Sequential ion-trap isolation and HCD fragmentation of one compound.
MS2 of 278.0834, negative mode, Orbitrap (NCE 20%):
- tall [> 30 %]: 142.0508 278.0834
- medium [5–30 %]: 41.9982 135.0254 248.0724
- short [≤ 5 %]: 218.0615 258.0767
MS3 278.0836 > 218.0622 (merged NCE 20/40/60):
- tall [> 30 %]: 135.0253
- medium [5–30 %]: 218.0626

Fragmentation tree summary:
C14H13FNO4- -(C2H4O2)-> C12H9FNO2-
{"adduct": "[M-H]-", "formula": "C14H14FNO4", "smiles": "O=C(NC1(CO)CCOC1)c1cc(F)cc2ccoc12"}
